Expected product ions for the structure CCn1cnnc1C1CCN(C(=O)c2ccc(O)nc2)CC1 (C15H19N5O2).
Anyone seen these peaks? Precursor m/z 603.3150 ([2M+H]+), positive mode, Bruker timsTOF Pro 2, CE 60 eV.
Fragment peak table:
- DOMINANT (30-100%): 181.1454
- INTERMEDIATE (5-30%): 122.0243 207.1250 302.1619
- MINOR (0-5%): 179.1291
Collision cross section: 234.8
